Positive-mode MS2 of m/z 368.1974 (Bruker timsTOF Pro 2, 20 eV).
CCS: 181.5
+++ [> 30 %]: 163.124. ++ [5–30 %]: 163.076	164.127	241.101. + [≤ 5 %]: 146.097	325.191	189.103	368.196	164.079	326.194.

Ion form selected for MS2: [M+H]+
Formula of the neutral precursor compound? C21H25N3O3
Parent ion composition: C21H26N3O3+
Predicted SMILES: CN1CCN(C(=O)NCc2cccc3c2OCCCO3)Cc2ccccc21
